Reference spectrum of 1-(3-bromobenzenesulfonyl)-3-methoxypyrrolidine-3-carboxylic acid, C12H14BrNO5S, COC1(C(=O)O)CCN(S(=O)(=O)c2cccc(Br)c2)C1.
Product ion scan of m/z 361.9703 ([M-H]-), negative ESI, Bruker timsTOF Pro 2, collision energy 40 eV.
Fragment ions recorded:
major: 78.918,218.911,233.923,317.980 | moderate: 110.049 | minor: 154.947,169.967
